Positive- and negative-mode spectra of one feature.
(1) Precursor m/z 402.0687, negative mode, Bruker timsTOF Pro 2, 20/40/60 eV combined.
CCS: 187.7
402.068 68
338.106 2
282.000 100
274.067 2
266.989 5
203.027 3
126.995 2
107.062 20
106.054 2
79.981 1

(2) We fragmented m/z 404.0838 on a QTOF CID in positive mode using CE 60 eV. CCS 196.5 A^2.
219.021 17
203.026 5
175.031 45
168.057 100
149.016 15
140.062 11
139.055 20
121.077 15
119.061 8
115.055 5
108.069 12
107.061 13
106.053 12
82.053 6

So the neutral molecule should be 403.0760 from 402.0687 as [M-H]-, 403.0765 from 404.0838 as [M+H]+.
- what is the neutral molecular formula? C19H18ClN3O3S
- Assigned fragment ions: from the [M+H]+ precursor, 175.031 C11H8Cl+; 139.055 C11H7+; 121.077 C7H9N2+; 108.069 C6H8N2+; 107.061 C6H7N2+
- Structure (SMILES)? O=S(=O)(c1ccc(Oc2ccccc2Cl)cc1)N1CCCC1c1ncc[nH]1
- Exam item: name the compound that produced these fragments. 2-{1-[4-(2-chlorophenoxy)benzenesulfonyl]pyrrolidin-2-yl}-1H-imidazole
